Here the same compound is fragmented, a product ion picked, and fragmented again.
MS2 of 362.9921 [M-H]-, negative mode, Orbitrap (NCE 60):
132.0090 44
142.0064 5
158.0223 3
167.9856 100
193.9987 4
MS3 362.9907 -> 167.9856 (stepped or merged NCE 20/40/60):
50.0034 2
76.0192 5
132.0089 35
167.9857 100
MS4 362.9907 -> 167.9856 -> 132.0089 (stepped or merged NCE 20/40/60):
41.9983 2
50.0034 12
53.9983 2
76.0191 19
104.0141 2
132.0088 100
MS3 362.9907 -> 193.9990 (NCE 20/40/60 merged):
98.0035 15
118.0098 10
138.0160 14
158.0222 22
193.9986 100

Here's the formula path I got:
C14H8Cl2F3N2O2- -(C7H5ClF3N)-> C7H3ClNO2- -(ClH)-> C7H2NO2-
C14H8Cl2F3N2O2- -(C7H4ClNO2)-> C7H4ClF3N-
Question: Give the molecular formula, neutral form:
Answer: C14H9Cl2F3N2O2
Question: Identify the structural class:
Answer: Benzene and substituted derivatives / N-phenylureas
Question: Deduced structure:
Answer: O=C(Nc1cc(Cl)ccc1O)Nc1cc(C(F)(F)F)ccc1Cl
